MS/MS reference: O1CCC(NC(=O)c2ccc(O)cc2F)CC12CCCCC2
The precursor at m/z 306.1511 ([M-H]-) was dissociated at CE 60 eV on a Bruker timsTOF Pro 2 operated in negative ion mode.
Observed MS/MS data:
91.018 206 C6H3O-
105.021 58 C6H3NO-
110.017 30 C6H3FO-
111.025 999 C6H4FO-
136.020 24 C7H3FNO-
145.053 24 C9H7NO-
158.062 29
172.040 21 C10H6NO2-
Collision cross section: 192.0
